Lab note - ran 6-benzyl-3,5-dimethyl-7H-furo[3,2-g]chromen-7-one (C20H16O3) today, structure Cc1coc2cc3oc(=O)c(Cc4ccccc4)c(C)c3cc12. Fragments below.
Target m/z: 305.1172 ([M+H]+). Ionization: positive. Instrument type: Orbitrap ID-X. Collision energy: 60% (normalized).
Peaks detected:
```
mz:199.0753 ab:100
mz:227.0704 ab:70
mz:128.0620 ab:47
mz:143.0855 ab:24
mz:171.0805 ab:22
mz:153.0698 ab:15
mz:115.0541 ab:11
mz:91.0542 ab:10
mz:154.0776 ab:7
mz:129.0698 ab:7
mz:55.0178 ab:6
mz:155.0855 ab:5
mz:145.0647 ab:5
mz:168.0568 ab:3
mz:152.0621 ab:3
```
